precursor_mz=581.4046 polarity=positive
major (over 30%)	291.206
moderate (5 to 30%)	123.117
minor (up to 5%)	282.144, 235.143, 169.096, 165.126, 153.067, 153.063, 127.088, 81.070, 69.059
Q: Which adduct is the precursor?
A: [2M+H]+
Q: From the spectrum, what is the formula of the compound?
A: C17H26N2O2
Q: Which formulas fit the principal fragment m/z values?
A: 291.206 C17H27N2O2+; 127.088 C6H11N2O+; 123.117 C9H15+; 81.070 C6H9+
Q: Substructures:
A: amide, alcohol, nitrile, pyrrolidine
Q: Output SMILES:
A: N#CCC1(O)CCN(C(=O)CC(C2CCC2)C2CCC2)C1
Q: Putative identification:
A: 2-[1-(3,3-dicyclobutylpropanoyl)-3-hydroxypyrrolidin-3-yl]acetonitrile
Q: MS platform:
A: Bruker timsTOF Pro 2
Q: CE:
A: 40 eV
